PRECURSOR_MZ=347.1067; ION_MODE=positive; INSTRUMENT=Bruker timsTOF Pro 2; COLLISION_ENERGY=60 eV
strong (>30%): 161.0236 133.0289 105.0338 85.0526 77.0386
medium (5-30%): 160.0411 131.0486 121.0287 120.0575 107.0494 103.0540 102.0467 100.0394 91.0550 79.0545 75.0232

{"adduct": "[M+H]+", "candidate_formulas": "C17H16ClFN4O (-0.7 ppm), C17H18N2O4S (+2.0 ppm), C19H19ClO4 (+6.5 ppm), C11H23O10P (-10.0 ppm); 94 CHNOPSFCl formulas within 10 ppm", "formula": "C17H18N2O4S", "fragments": "161.0236 C9H5O3+, 133.0289 C8H5O2+, 107.0494 C7H7O+, 105.0338 C7H5O+, 100.0394 C4H6NO2+, 91.0550 C7H7+, 85.0526 C4H7NO+, 77.0386 C6H5+", "diagnostic_ions": "105.0338 = benzoyl; 77.0386 = phenyl", "smiles": "NC(=O)c1cccc(OCC(=O)NCCS(=O)c2ccccc2)c1"}
